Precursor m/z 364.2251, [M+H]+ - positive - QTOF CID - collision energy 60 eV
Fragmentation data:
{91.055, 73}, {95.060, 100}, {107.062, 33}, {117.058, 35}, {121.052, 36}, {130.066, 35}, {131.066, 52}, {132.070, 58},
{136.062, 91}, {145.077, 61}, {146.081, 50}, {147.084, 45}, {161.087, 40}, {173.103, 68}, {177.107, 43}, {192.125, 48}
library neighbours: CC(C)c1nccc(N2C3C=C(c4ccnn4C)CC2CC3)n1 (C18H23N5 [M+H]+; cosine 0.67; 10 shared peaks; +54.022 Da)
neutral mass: 363.2171
formula: C20H25N7
smiles: Cn1nccc1C1=CC2CCC(C1)N2c1ccc2nnc(C(C)(C)C)n2n1
